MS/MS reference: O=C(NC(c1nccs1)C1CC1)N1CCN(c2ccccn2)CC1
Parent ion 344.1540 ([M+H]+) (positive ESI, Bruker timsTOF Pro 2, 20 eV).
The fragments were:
major (>30%) at m/z 138.0381 [C7H8NS+] 164.1188 [C9H14N3+] 181.0436 [C8H9N2OS+].
moderate (5-30%) at m/z 121.0768 [C7H9N2+] 344.1545 [C17H22N5OS+].
minor (<5%) at m/z 136.0224 [C7H6NS+] 190.0983 [C10H12N3O+].
CCS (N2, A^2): 173.7
